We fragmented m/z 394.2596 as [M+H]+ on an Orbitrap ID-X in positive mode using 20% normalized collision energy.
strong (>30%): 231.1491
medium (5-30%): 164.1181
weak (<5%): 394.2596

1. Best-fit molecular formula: C23H31N5O
2. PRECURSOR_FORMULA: C23H32N5O+
3. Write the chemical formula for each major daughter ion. 231.1491 C14H19N2O+, 164.1181 C9H14N3+
4. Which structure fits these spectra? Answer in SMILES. O=C(NC1CCN(CCc2ccccc2)CC1)N1CCN(c2ccccn2)CC1
